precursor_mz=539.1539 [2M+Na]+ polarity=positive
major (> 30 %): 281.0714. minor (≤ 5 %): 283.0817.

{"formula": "C11H12F2N2O3", "instrument": "Bruker timsTOF Pro 2", "collision_energy": "20 eV", "ccs": "210.6"}
